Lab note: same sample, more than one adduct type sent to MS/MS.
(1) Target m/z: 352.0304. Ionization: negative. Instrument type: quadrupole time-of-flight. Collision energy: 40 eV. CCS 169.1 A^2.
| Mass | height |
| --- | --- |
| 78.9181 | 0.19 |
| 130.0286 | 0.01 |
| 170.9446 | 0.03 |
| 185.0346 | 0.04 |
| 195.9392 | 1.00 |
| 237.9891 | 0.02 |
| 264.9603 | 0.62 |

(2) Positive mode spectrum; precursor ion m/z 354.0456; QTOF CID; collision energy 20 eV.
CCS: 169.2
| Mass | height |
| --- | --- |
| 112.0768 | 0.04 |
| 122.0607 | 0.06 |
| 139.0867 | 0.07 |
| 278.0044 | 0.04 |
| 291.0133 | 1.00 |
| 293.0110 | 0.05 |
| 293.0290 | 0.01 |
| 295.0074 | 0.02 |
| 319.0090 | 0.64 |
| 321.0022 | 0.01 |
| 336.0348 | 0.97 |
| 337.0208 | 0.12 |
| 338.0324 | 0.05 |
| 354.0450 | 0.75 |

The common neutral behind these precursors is 353.0377 from 352.0304 as [M-H]-; 353.0383 from 354.0456 as [M+H]+.
{"formula": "C14H16BrN3O3", "fragments": "from the [M-H]- precursor, 264.9603 C10H6BrN2O2-; 195.9392 C7H3BrNO-; 78.9181 Br-", "smiles": "NC(=O)CC1(O)CCCN(c2noc3ccc(Br)cc23)C1", "name": "2-[1-(5-bromo-1,2-benzoxazol-3-yl)-3-hydroxypiperidin-3-yl]acetamide"}
